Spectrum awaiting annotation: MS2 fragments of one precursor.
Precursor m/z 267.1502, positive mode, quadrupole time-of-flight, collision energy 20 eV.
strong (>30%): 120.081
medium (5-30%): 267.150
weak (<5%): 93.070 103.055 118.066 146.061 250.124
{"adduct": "[M+H]+", "neutral_mass": "266.1419", "precursor_ion": "C17H19N2O+", "diagnostic_ions": "120.081 = phenylalanine immonium", "formula": "C17H18N2O", "rdbe": "10", "groups": "amide; primary amine; benzene ring", "smiles": "NC(Cc1ccccc1)C(=O)N1Cc2ccccc2C1"}
